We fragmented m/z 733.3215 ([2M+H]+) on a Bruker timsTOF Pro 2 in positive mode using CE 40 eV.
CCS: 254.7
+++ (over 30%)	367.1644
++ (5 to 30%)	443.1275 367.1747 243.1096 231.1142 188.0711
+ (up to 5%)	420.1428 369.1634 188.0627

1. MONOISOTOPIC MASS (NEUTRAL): 366.1580
2. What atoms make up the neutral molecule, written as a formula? C21H22N2O4
3. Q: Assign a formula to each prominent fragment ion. 367.1644 C21H23N2O4+, 231.1142 C13H15N2O2+, 188.0711 C11H10NO2+
4. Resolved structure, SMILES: COc1ccc2c(c1)OCCN(C(=O)c1ccc3c(c1)NC(=O)C3(C)C)C2
